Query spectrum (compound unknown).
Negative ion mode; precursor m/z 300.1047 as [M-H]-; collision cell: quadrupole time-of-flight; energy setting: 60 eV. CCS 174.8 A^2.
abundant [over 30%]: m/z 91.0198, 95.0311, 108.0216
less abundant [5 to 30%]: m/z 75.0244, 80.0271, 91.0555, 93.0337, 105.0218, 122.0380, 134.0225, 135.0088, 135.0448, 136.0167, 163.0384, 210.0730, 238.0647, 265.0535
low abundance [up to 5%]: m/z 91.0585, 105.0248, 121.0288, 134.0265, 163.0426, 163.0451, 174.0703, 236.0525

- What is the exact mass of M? 301.1114
- Assign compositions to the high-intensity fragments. 136.0167 C7H4O3-, 135.0448 C8H7O2-, 135.0088 C7H3O3-, 108.0216 C6H4O2-, 95.0311 C6H4F-, 91.0555 C7H7-, 80.0271 C5H4O-, 75.0244 C6H3-
- Label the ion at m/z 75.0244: C6H3-
- Mass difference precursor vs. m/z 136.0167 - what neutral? C10H11FN
- Molecular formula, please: C17H16FNO3
- RDB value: 10
- Proposed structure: C1CC1(NC(=O)c1ccc(OC)cc1O)c1cccc(F)c1
- What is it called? N-[1-(3-fluorophenyl)cyclopropyl]-2-hydroxy-4-methoxybenzamide
